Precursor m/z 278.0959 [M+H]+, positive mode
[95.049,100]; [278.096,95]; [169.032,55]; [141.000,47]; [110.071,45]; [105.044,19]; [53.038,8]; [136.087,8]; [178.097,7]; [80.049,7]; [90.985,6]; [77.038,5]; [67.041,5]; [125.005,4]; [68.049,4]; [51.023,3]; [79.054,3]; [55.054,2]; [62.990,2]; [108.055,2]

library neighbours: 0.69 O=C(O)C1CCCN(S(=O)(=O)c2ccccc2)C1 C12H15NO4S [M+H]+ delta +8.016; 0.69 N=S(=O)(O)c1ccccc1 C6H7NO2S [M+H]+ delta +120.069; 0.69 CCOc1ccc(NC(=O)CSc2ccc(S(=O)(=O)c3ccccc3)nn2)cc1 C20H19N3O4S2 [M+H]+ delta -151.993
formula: C13H15N3O2S
diagnostic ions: 77.038 = phenyl
smiles: O=S(=O)(CCn1cc(C2CC2)nn1)c1ccccc1
instrument: Orbitrap ID-X
collision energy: NCE 20/30/60 merged
